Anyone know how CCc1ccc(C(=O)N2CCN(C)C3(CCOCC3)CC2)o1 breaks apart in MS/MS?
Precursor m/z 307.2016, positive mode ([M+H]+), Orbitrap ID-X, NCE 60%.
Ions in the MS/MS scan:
#ProductMz	rel_int
55.0540	0.02
67.0540	0.08
79.0540	0.06
81.0696	0.13
109.0646	0.04
123.0437	1.00
165.0784	0.04
166.0861	0.13
180.1019	0.54
